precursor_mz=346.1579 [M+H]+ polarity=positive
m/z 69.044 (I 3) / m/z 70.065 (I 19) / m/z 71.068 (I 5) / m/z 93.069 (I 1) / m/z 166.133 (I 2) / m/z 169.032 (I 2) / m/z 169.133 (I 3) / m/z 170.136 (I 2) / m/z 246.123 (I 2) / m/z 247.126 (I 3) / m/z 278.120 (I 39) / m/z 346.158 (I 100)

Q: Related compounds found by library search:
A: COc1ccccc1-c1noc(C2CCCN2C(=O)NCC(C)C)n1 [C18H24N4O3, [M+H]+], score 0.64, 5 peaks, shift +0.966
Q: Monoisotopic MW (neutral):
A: 345.1511
Q: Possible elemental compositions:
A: C18H23N3O2S (-1.4 ppm), C16H17F2N7 (-2.1 ppm), C11H20FN9OS (+3.1 ppm), C12H28ClN3O4S (+5.0 ppm); 29 CHNOPSFCl formulas within 5 ppm
Q: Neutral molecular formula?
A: C18H23N3O2S
Q: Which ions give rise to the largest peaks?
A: 278.120 C15H20NO2S+, 70.065 C4H8N+
Q: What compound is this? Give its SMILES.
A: Cc1ccc(S(=O)(=O)N2C3CCC2CC(n2ccnc2)C3)c(C)c1
Q: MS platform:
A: Orbitrap ID-X
Q: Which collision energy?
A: NCE 20%
